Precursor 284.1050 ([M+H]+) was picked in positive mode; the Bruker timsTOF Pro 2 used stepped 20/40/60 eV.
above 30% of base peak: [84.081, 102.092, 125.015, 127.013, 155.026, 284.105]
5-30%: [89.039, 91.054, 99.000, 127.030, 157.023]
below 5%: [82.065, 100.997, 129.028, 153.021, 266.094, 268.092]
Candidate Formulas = C14H18ClNO3 (+0.7 ppm), C9H15F2N3O5 (-0.9 ppm), C13H18NO4P (+1.3 ppm), C15H13F4N (-2.4 ppm); 28 CHNOPSFCl formulas within 10 ppm
Formula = C14H18ClNO3
Fragments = 155.026 C8H8ClO+; 125.015 C7H6Cl+; 102.092 C5H12NO+; 89.039 C7H5+; 84.081 C5H10N+
Diagnostic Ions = 125.015 = chlorobenzyl, 91.054 = benzyl/tropylium, 84.081 = tetrahydropyridinium (piperidine type)
Groups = amide; alcohol; methoxy; benzene ring; piperidine; aryl chloride
Smiles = COc1ccc(Cl)cc1CC(=O)N1CCCC(O)C1
